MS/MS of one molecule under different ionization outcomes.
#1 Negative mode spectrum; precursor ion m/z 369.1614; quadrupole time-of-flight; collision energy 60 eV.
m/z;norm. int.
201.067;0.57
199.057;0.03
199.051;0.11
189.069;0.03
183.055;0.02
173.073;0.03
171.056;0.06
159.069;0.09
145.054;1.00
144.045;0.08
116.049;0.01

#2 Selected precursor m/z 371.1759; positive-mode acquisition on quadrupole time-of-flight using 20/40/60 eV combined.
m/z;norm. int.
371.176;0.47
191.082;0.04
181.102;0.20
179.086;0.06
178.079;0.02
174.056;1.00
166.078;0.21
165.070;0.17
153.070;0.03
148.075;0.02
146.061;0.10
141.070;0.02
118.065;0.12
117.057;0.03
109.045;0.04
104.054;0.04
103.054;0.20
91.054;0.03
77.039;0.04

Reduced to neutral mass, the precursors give 370.1687 from 369.1614 as [M-H]-, 370.1686 from 371.1759 as [M+H]+.
Question: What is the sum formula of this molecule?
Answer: C24H22N2O2
Question: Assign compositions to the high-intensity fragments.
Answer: from the [M+H]+ precursor, 181.102 C14H13+; 174.056 C10H8NO2+; 166.078 C13H10+; 165.070 C13H9+; 103.054 C8H7+
Question: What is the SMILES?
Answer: O=C1CCc2cc(C(=O)NCC(c3ccccc3)c3ccccc3)ccc2N1
Question: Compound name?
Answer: N-(2,2-diphenylethyl)-2-oxo-1,2,3,4-tetrahydroquinoline-6-carboxamide
